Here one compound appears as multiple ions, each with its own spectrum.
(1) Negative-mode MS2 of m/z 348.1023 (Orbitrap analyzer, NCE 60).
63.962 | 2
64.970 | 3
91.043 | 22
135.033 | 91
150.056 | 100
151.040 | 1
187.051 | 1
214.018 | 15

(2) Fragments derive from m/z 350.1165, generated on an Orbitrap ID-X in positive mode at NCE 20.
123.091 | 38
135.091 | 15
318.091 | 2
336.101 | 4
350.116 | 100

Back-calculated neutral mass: 349.1096 from 348.1023 as [M-H]-, 349.1092 from 350.1165 as [M+H]+.
FORMULA: C16H19N3O4S
FRAGMENTS: from the [M+H]+ precursor, 336.101 C15H18N3O4S+; 135.091 C8H11N2+; 123.091 C7H11N2+
SMILES: COC(=O)c1ccc(S(=O)(=O)NCc2cnn3c2CCCC3)cc1
